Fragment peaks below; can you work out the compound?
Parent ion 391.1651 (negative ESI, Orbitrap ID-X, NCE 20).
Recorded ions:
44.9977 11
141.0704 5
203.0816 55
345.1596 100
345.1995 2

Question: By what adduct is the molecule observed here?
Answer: [M+HCOO]-
Question: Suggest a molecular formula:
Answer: C22H22N2O2
Question: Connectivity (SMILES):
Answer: CC(C)C(=O)Nc1cccc(NC(=O)Cc2cccc3ccccc23)c1
